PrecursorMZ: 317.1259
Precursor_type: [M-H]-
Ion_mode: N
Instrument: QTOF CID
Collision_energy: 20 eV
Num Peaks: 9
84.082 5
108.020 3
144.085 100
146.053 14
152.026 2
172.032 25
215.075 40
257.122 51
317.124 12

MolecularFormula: C13H20F2N4OS
Annotation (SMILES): CC(C)C1CN(C(=O)Nc2cnn(CC(F)F)c2)CCS1
